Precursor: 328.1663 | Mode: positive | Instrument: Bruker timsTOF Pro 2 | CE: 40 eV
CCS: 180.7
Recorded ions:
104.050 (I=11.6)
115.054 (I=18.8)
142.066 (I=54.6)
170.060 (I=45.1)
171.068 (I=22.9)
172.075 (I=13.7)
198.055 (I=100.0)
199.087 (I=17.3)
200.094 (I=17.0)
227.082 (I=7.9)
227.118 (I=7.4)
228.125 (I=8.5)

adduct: [M+H]+
formula: C18H21N3O3
smiles: N(CC)C(=O)CN(CC)C(=O)c1ccnc(Oc2ccccc2)c1
